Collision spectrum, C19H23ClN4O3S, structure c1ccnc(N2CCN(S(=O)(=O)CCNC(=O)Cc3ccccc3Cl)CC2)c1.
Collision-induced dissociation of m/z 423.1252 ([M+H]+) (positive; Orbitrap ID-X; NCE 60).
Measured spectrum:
#m/e, RelativeIntensity, ion
196.052, 21, C10H11ClNO+
164.118, 9, C9H14N3+
147.091, 3, C9H11N2+
125.015, 100, C7H6Cl+
121.076, 37, C7H9N2+
95.060, 24, C5H7N2+
44.049, 14, C2H6N+
